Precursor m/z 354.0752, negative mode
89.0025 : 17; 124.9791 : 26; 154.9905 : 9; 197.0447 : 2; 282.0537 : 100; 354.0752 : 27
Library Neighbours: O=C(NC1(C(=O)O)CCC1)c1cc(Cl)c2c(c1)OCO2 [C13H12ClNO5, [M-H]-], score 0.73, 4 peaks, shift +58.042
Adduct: [M-H]-
Formula: C16H18ClNO6
Smiles: O=C(O)CCN(CC1CCCO1)C(=O)c1cc(Cl)c2c(c1)OCO2
Name: 3-[1-(7-chloro-1,3-dioxaindan-5-yl)-N-[(oxolan-2-yl)methyl]formamido]propanoic acid
Instrument: Bruker timsTOF Pro 2
Collision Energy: stepped 20/40/60 eV
Ccs: 192.9
